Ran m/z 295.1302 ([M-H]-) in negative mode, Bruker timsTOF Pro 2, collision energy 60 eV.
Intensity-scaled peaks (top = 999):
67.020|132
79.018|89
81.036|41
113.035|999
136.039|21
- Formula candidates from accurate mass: C14H20N2O5 (+0.9 ppm), C17H25ClS (+3.1 ppm), C17H19F3O (-4.5 ppm), C14H23ClF2O2 (+6.8 ppm); 29 CHNOPSFCl formulas within 10 ppm
- What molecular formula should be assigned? C14H20N2O5
- Annotation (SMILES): CCCC(CNC(=O)C(C)NC(=O)c1ccco1)C(=O)O
- Common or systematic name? 2-({2-[(furan-2-yl)formamido]propanamido}methyl)pentanoic acid
